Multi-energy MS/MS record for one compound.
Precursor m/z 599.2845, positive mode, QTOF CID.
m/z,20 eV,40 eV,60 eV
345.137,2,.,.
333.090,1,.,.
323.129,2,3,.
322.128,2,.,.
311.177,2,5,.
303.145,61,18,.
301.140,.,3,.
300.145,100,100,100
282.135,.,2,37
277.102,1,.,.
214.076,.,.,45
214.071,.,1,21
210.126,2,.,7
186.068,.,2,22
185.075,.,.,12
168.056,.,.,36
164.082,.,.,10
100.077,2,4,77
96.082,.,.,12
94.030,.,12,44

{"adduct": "[2M+H]+", "fragments": "300.145 C15H18N5O2+; 282.135 C15H16N5O+; 214.071 C10H8N5O+", "formula": "C15H17N5O2", "smiles": "CC(C)C(O)Cn1cnc2c(nnn2-c2ccccc2)c1=O"}
